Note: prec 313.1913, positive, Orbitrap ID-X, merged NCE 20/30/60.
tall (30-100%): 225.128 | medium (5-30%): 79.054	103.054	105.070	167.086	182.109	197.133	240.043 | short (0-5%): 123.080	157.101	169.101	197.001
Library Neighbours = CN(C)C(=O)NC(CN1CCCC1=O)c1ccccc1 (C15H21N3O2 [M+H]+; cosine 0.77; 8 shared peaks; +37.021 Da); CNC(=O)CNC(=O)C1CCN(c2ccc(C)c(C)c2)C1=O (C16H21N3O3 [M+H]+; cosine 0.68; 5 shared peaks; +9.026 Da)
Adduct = [M+H]+
Formula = C19H24N2O2
Smiles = Cc1cc(C)cc(Oc2ccc(CNC(=O)C(C)N)cc2C)c1
